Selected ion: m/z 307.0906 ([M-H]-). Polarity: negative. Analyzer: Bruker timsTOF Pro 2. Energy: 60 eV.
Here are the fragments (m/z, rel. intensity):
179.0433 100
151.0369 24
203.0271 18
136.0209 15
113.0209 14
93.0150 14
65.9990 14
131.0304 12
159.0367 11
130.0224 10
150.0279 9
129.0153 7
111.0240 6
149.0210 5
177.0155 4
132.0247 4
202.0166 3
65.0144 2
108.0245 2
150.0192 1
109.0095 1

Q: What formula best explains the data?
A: C15H14F2N2O3
Q: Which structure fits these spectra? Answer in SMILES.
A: c1(F)cccc(F)c1-c1n[nH]cc1C(=O)OC1CCOCC1
